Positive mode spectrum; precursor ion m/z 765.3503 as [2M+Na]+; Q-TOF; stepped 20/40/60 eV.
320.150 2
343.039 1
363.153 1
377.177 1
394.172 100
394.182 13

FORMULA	C18H24F3N3O2
